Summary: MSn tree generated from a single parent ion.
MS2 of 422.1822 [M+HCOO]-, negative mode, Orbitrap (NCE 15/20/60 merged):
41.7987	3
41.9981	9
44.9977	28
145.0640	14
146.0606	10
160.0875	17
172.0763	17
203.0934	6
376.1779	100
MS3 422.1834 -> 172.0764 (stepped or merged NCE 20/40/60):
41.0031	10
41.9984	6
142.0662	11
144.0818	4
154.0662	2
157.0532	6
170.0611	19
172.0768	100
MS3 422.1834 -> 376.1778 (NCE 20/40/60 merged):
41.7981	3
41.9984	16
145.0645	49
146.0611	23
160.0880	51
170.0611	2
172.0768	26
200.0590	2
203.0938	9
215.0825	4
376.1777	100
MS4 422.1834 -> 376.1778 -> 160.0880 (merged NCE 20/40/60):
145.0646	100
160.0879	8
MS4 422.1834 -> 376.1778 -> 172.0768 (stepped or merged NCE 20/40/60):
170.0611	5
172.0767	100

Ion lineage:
C22H24N5O4- -(C11H14N4O3)-> C11H10NO-
C22H24N5O4- -(CH2O2)-> C21H22N5O2- -(C12H12N2O2)-> C9H10N3-
C22H24N5O4- -(CH2O2)-> C21H22N5O2- -(C10H12N4O)-> C11H10NO-
Deduce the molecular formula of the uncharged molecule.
C21H23N5O2
Suggested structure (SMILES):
Cc1nc2c(cc1C(=O)NC(C)c1ccc3c(c1)CCC(=O)N3)c(C)nn2C
